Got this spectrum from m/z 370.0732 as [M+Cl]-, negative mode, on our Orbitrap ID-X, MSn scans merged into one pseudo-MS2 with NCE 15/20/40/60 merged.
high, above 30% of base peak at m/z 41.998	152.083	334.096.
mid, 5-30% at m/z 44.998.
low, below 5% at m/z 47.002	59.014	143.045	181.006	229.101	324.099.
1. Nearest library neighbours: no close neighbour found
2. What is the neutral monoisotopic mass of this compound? 335.1037
3. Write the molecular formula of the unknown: C16H18ClN3O3
4. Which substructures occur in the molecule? carboxylic acid; amide; benzene ring; pyrazole; aryl chloride
5. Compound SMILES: Cc1nn(C)c(C)c1C(=O)NC(CC(=O)O)c1cccc(Cl)c1
6. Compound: 3-(3-chlorophenyl)-3-[(1,3,5-trimethyl-1H-pyrazol-4-yl)formamido]propanoic acid
